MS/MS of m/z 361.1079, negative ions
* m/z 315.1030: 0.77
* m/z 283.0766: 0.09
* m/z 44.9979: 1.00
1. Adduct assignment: [M+HCOO]-
2. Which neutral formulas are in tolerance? C13H20N2O5S (+1.3 ppm), C10H21FN2O6S (-2.3 ppm), C16H16F4O2 (+3.3 ppm), C16H25ClS2 (+3.4 ppm), C14H13FN6O2 (+4.1 ppm); 31 CHNOPSFCl formulas within 5 ppm
3. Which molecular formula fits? C13H20N2O5S
4. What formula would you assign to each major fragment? 315.1030 C13H19N2O5S-; 283.0766 C12H15N2O4S-
5. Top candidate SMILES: COC1(CNC(=O)c2ccoc2)CCN(S(C)(=O)=O)CC1
6. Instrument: Orbitrap ID-X
7. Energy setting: 20% (normalized)
